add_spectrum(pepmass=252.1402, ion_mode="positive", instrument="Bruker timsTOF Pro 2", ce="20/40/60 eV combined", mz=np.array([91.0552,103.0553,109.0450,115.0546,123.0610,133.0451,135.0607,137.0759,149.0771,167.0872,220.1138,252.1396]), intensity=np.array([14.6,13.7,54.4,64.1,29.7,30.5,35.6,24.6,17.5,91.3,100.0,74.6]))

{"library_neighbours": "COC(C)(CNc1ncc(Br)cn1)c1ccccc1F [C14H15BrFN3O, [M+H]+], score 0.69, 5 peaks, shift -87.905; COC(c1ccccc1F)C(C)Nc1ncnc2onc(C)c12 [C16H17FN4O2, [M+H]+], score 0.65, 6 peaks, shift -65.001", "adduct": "[M+H-CH3OH]+", "formula": "C15H22FNO3", "fragments": "220.1138 C13H15FNO+; 167.0872 C10H12FO+; 115.0546 C9H7+", "neutral_losses": "CH4O (methanol) to 220.1138", "diagnostic_ions": "109.0450 = fluorobenzyl", "smiles": "COC(CN1CCOC(c2ccc(F)c(C)c2)C1)OC"}
